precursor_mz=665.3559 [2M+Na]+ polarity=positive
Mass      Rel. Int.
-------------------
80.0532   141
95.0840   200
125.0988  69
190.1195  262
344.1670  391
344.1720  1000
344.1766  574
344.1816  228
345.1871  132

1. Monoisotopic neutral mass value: 321.1841
2. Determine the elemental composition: C20H23N3O
3. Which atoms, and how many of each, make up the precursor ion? C40H46N6NaO2+
4. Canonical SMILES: CCC(C)NC(=O)CCc1nc2ccccc2n1-c1ccccc1
5. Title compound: N-(butan-2-yl)-3-(1-phenyl-1H-1,3-benzodiazol-2-yl)propanamide
6. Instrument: Bruker timsTOF Pro 2
7. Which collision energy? stepped 20/40/60 eV
8. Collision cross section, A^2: 264.1
